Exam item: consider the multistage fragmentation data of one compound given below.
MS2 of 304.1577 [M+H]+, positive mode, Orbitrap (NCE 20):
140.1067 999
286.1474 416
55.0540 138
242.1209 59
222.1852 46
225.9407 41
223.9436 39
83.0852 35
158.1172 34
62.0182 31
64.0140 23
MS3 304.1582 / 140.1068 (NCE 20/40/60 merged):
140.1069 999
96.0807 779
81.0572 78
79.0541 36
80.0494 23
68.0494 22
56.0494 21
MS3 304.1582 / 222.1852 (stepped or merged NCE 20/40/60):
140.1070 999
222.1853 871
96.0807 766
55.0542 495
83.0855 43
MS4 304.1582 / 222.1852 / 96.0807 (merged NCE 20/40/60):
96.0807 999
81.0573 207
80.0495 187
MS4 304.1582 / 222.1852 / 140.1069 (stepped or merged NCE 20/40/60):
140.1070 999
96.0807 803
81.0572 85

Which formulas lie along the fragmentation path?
C14H26NO4S+, minus C6H12O3S gives C8H14NO+
- Composition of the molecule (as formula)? C14H25NO4S
- What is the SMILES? O=C(O)CCC1CCCN(S(=O)(=O)CCC2CCC2)C1
